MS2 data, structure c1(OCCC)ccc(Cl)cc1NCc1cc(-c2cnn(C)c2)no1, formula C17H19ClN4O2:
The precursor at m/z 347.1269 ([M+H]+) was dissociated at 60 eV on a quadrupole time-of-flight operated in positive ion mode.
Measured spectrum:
80.0497 (21); 81.0449 (2) (C4H5N2+); 82.0525 (5) (C4H6N2+); 107.0608 (8); 108.0447 (2) (C6H6NO+); 108.0563 (10) (C5H6N3+); 109.0400 (3); 110.9998 (3) (C6H4Cl+); 114.0108 (13) (C5H5ClN+); 129.0104 (3) (C6H6ClO+); 142.0058 (17) (C6H5ClNO+); 143.0138 (100); 144.0108 (13); 154.0059 (3) (C7H5ClNO+); 156.0217 (3) (C7H7ClNO+)
Ion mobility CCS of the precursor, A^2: 189.3
